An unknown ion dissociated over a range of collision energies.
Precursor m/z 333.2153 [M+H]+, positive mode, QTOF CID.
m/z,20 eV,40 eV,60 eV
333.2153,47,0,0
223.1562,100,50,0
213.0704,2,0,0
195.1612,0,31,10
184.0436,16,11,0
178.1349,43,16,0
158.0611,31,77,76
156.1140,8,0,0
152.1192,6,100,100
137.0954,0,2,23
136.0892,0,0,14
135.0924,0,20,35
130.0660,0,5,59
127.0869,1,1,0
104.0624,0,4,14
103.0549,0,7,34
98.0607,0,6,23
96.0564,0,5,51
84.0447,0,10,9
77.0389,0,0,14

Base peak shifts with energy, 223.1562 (C11H19N4O+) first, then 152.1192 (C8H14N3+) at the top of the ramp.
Q: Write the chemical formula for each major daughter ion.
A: 223.1562 C11H19N4O+; 195.1612 C10H19N4+; 178.1349 C10H16N3+; 152.1192 C8H14N3+; 136.0892 C7H10N3+; 135.0924 C8H11N2+; 98.0607 C5H8NO+; 96.0564 C4H6N3+
Q: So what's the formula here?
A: C15H24N8O
Q: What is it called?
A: 2-(3-tert-butyl-1H-1,2,4-triazol-5-yl)-4-[(1-cyclopropyl-1H-1,2,3,4-tetrazol-5-yl)methyl]morpholine
Q: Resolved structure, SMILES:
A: CC(C)(C)c1n[nH]c(C2CN(Cc3nnnn3C3CC3)CCO2)n1
